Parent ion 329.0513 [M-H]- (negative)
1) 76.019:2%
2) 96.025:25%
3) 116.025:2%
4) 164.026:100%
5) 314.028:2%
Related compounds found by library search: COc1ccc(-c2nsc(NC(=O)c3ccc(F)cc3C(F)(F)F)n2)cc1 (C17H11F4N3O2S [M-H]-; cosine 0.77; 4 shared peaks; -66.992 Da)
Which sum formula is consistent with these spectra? C15H11FN4O2S
Assign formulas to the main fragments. 96.025 C5H3FN-
Unsaturation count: 12
Elucidated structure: COc1cccc(-c2nsc(NC(=O)c3ccncc3F)n2)c1
MS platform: Bruker timsTOF Pro 2
Energy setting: 40 eV
Collision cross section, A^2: 177.0
